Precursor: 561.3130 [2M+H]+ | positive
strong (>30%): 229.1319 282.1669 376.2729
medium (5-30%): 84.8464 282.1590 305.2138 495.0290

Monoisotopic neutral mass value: 280.1535
What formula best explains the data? C13H20N4O3
Precursor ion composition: C26H41N8O6+
Instrument: Bruker timsTOF Pro 2
CE: 40 eV
CCS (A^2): 239.8
